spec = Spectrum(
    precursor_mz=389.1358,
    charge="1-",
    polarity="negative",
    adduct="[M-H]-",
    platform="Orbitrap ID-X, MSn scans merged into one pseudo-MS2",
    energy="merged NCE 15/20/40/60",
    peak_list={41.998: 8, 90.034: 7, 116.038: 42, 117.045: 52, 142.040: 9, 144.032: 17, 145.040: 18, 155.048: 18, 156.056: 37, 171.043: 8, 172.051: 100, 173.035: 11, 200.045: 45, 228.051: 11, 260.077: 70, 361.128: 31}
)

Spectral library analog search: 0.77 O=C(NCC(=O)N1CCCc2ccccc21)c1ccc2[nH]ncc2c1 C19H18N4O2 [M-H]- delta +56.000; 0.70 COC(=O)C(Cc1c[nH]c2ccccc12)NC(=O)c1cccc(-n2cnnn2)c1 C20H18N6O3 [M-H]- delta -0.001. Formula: C20H18N6O3. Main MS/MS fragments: 260.077 C11H10N5O3-, 228.051 C10H6N5O2-, 41.998 CNO-. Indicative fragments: 41.998 = cyanate. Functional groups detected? ester; amide; methoxy; benzene ring; indole. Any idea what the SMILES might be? COC(=O)C(Cc1c[nH]c2ccccc12)NC(=O)c1ccc(-n2cnnn2)cc1.
